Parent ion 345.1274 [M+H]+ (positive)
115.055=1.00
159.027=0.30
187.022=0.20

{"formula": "C18H20N2O3S", "smiles": "CC(O)C(=O)N1CCN(C(=O)c2cscc2-c2ccccc2)CC1", "instrument": "Bruker timsTOF Pro 2", "collision_energy": "60 eV", "ccs": "178.1"}
